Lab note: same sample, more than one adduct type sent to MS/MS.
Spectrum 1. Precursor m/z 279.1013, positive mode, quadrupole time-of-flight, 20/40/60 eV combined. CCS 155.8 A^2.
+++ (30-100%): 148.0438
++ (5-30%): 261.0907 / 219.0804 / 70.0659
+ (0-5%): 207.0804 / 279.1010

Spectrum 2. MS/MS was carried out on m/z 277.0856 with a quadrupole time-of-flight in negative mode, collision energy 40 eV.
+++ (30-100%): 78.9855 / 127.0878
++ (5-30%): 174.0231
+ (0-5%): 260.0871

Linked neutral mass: 278.0940 from 279.1013 as [M+H]+, 278.0929 from 277.0856 as [M-H]-
What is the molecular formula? C10H18N2O5S
Assign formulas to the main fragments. from the [M+H]+ precursor, 261.0907 C10H17N2O4S+; 219.0804 C8H15N2O3S+; 148.0438 C5H10NO2S+; 70.0659 C4H8N+
SMILES: O=C(C1CCCN1S(C)(=O)=O)N(C)CCC(=O)O
